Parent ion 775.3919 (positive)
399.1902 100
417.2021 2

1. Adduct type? [2M+Na]+
2. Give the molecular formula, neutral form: C21H24N6O
3. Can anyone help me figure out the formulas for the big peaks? 399.1902 C21H24N6NaO+
4. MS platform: Bruker timsTOF Pro 2
5. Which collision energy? 60 eV
6. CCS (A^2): 276.4
